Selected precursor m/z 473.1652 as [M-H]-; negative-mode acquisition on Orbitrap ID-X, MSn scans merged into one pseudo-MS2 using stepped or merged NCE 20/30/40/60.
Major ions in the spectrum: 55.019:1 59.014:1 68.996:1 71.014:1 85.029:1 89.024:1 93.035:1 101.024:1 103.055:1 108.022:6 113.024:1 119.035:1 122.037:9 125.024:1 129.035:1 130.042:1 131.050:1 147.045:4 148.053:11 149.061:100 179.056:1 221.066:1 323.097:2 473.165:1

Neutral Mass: 474.1737
Precursor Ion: C21H29O12-
Fragments: 149.061 C9H9O2-; 148.053 C9H8O2-; 122.037 C7H6O2-
Formula: C21H30O12
Rdbe: 7
Class: Carbohydrates and carbohydrate conjugates
Groups: phenol; alcohol; glycoside; benzene ring
Smiles: C=CCc1ccc(OC2OC(COC3OC(CO)C(O)C(O)C3O)C(O)C(O)C2O)c(O)c1
